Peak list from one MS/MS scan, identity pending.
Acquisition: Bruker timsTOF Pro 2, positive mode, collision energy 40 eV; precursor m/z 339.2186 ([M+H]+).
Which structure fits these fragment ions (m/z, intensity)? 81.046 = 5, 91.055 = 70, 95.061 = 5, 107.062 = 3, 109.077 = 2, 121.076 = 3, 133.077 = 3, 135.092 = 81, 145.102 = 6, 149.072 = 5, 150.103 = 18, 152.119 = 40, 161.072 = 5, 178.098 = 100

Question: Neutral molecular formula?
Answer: C20H26N4O
Question: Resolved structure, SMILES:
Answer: O=C(NC(c1ccccc1)C1CCC1)N1CCC(c2ccn[nH]2)CC1
